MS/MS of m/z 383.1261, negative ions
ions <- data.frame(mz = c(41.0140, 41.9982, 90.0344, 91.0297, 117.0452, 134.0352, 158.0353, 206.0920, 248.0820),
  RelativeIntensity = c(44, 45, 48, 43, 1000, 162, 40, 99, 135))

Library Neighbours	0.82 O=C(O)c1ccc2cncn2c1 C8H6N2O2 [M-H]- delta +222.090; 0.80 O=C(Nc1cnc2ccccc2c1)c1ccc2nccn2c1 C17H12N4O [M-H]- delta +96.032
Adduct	[M-H]-
Neutral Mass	384.1335
Formula	C21H16N6O2
Fragments	248.0820 C15H10N3O-, 158.0353 C8H4N3O-, 117.0452 C7H5N2-, 90.0344 C6H4N-, 41.9982 CNO-
Smiles	O=C(Nc1cccc(Cn2nc3ccccn3c2=O)c1)c1ccc2cncn2c1
Instrument	Orbitrap ID-X
Collision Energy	60% (normalized)
